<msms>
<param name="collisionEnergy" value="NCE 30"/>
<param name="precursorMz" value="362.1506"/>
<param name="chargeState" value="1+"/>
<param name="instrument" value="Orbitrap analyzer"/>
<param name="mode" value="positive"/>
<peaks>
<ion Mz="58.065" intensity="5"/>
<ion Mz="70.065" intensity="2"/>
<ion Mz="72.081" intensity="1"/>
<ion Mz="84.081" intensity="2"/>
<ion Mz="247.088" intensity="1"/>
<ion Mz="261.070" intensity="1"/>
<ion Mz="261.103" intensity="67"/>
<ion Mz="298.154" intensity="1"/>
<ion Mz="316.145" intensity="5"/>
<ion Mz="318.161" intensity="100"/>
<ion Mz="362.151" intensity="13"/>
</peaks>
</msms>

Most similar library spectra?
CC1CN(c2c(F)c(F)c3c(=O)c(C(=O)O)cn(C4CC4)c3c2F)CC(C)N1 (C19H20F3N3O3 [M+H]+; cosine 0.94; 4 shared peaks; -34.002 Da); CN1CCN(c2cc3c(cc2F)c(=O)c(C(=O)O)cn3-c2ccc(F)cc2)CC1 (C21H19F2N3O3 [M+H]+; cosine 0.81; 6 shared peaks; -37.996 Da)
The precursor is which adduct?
[M+H]+
Formula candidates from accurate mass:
C18H20FN3O4 (-1.3 ppm), C12H21FN7O3P (+1.6 ppm), C21H19N3O3 (+1.9 ppm), C18H26ClF2NS (-2.6 ppm); 41 CHNOPSFCl formulas within 5 ppm
Molecular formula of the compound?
C18H20FN3O4
Identify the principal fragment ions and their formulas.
318.161 C17H21FN3O2+; 316.145 C17H19FN3O2+; 261.103 C14H14FN2O2+; 58.065 C3H8N+
What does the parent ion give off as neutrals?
CO2 (carbon dioxide) to 318.161; CH2O2 (formic acid (or H2O + CO)) to 316.145
Best-matching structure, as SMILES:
OC(=O)c1cn2c3c(c(N4CCN(C)CC4)c(F)cc3c1=O)OCC2C
Assigned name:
Levofloxacin
Which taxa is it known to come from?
Streptomyces hygroscopicus
